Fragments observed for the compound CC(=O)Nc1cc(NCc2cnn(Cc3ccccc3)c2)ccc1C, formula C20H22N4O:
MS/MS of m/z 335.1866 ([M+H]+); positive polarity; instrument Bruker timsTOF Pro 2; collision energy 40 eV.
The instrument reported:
- Large, 30-100%: 91.054
- Medium, 5-30%: 95.060, 135.092, 154.044, 164.095, 171.092, 177.102
- Small, 0-5%: 81.044, 121.076, 122.084
CCS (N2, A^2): 182.2
